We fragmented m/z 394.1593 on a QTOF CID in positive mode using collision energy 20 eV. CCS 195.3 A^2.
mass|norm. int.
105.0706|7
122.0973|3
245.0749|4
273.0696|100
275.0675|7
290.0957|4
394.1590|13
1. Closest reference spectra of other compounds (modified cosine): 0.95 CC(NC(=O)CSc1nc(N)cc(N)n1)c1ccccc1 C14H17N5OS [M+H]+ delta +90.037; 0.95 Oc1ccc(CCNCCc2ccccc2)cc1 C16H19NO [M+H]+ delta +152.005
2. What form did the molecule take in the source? [M+H]+
3. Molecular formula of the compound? C22H23N3O2S
4. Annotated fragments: 290.0957 C14H16N3O2S+; 245.0749 C13H13N2OS+; 122.0973 C8H12N+; 105.0706 C8H9+
5. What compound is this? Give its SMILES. Cc1c(-c2ccccc2)[nH]c(SC(C)C(=O)NC(C)c2ccccc2)nc1=O
